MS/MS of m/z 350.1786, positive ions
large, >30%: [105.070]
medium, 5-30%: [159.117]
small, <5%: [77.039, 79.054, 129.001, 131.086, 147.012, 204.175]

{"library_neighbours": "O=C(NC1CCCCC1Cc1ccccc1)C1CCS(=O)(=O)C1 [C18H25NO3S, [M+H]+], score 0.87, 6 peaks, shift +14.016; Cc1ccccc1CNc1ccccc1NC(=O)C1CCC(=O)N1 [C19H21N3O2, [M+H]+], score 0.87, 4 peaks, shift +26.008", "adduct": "[M+H]+", "formula": "C19H27NO3S", "fragments": "159.117 C12H15+, 147.012 C5H7O3S+, 129.001 C5H5O2S+, 105.070 C8H9+, 79.054 C6H7+", "diagnostic_ions": "77.039 = phenyl", "smiles": "CCN(C(=O)C1CCS(=O)(=O)C1)C(Cc1ccc(C)cc1)C1CC1", "instrument": "Bruker timsTOF Pro 2", "collision_energy": "40 eV", "ccs": "177.1"}
